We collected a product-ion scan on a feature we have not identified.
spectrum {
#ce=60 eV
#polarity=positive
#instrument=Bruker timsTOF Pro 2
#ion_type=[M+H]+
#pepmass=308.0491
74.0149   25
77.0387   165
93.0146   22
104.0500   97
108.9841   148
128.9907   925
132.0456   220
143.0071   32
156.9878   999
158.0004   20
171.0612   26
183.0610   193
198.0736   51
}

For [M+H]+ the neutral molecule weighs 308.0491 - 1.0073 = 307.0418.
Neutral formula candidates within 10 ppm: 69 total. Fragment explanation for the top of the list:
C11H12F2NO5P -1.0 ppm, 100%
C15H11ClFNO3 +2.2 ppm, 100%
C14H11FNO4P +2.8 ppm, 100%
Tie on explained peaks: C15H11ClFNO3 vs C11H12F2NO5P. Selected C15H11ClFNO3 at +2.2 ppm, RDBE 10.
Main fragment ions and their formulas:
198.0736 C13H9FN+, loss of C2H3ClO3
156.9878 C7H3ClFO+, loss of C8H9NO2
128.9907 C6H3ClF+, loss of C9H9NO3
108.9841 C6H2Cl+, loss of C9H10FNO3
104.0500 C7H6N+, loss of C8H6ClFO3
77.0387 C6H5+, loss of C9H7ClFNO3; phenyl
Observed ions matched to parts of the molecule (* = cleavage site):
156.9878 *C(=O)c1ccc(F)cc1Cl
128.9907 *c1ccc(F)cc1Cl
108.9841 *c1ccc(*)c(Cl)c1
104.0500 *Cc1cccc(N*)c1
This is 2-[3-(2-chloro-4-fluorobenzamido)phenyl]acetic acid (C15H11ClFNO3): O=C(O)Cc1cccc(NC(=O)c2ccc(F)cc2Cl)c1
